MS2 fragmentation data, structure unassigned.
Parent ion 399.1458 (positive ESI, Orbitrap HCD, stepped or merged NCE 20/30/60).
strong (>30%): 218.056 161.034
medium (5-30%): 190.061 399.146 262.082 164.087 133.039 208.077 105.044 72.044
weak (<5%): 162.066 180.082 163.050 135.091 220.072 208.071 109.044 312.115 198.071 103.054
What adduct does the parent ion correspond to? [M+H]+. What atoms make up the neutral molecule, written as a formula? C20H19FN4O4. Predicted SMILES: Cn1c(=O)c2cc(C(=O)N3CCOC(c4ccccc4F)C3)cnc2n(C)c1=O.
